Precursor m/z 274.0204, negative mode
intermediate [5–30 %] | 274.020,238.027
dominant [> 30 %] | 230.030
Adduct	[M-H]-
Formula	C10H13NO4S2
Groups	carboxylic acid; sulfonamide; pyrrolidine; thiophene
Smiles	Cc1cc(S(=O)(=O)N2CCCC2)sc1C(=O)O
Instrument	Orbitrap ID-X
Collision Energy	NCE 15
